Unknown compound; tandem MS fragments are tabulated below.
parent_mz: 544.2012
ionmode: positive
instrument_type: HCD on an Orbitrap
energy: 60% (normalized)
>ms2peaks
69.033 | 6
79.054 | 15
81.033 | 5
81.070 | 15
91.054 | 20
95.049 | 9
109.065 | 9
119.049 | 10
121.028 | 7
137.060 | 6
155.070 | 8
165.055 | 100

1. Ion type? [M+NH4]+
2. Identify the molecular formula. C24H30O13
3. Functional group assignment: ester; alcohol; methoxy; glycoside; benzene ring; epoxide
4. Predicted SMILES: C(=O)(OC1C2C=COC(OC3OC(CO)C(O)C(O)C3O)C2C2(CO)OC12)c1ccc(OC)c(OC)c1
5. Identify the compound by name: 6-O-Veratroylcatalpol
6. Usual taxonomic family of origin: Plantaginaceae
